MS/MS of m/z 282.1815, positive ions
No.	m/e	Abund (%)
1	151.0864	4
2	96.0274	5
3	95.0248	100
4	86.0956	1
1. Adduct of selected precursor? [M+H]+
2. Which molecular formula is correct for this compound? C14H23N3O3
3. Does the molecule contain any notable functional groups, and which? carboxylic acid; amide; pyrazole
4. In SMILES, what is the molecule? CCCC(C)(NC(=O)c1cnn(C(C)(C)C)c1)C(=O)O
5. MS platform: Bruker timsTOF Pro 2
6. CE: 40 eV
7. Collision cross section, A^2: 170.8
